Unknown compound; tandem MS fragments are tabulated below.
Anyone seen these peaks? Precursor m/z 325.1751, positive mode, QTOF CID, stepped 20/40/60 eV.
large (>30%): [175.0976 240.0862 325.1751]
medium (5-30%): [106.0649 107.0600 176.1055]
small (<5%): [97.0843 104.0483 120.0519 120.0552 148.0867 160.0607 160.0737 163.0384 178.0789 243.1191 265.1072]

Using [M+Na]+, the arithmetic 325.1751 - 22.9892 gives 302.1859 Da for M.
Formula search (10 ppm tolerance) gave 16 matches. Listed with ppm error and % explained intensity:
C15H22N6O +1.2 ppm, 98%
C15H30N2S2 +2.8 ppm, 26%
C13H27N4O2P -4.2 ppm, 93%
C14H27ClN4O -4.8 ppm, 35%
C14H26N2O5 +5.7 ppm, 64%
Formula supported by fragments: C15H22N6O, +1.2 ppm, RDBE 8.
Major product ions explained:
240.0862 C10H11N5NaO+, loss of piperidine (C5H11N)
175.0976 C9H11N4+, loss of C6H11N2NaO
107.0600 C6H7N2+, loss of C9H15N4NaO
It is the C15H22N6O compound drawn as Cn1ccnc1C(NC(=O)N1CCCCC1)c1nccn1C.
